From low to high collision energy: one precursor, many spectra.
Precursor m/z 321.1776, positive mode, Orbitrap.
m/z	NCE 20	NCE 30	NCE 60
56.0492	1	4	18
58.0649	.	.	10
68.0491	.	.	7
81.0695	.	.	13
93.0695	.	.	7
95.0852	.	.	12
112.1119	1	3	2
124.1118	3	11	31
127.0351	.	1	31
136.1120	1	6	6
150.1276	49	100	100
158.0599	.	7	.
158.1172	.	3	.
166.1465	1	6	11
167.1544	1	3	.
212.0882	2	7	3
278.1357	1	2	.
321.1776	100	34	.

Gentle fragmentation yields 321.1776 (C18H23F2N2O+) as the main ion, while stronger fragmentation makes 150.1276 (C10H16N+) the main ion.
- Adduct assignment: [M+H]+
- Which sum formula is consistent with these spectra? C18H22F2N2O
- Connectivity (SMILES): C1CCC2CN(C3CN(C(=O)Cc4ccc(F)cc4F)C3)CC12
